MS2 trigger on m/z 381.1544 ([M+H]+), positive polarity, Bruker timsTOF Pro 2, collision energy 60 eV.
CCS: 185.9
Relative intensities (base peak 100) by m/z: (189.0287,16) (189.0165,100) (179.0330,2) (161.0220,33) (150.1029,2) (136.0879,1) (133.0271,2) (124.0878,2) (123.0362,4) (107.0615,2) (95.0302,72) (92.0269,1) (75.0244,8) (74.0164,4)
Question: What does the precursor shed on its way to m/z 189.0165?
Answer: C10H16N4
Question: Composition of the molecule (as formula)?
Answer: C18H19F3N4O2
Question: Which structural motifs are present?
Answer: amide; aniline nitrogen; benzene ring; piperazine; pyrimidine; trifluoromethyl
Question: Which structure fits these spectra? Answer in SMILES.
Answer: C1CN(c2nc(C)cc(C)n2)CCN1C(=O)c1ccc(OC(F)(F)F)cc1
